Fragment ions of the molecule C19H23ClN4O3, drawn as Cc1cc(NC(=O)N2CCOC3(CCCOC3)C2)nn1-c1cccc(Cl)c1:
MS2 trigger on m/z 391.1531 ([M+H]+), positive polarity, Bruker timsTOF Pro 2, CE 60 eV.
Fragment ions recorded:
234.0436 100
164.0269 26
131.0735 25
165.0232 22
167.0376 13
191.0377 13
130.0654 11
156.0686 10
171.0798 9
155.0608 8
194.0121 8
97.0651 7
158.0482 6
179.0375 6
74.0603 5
199.0748 5
170.0718 4
206.0494 4
219.0199 4
114.0921 3
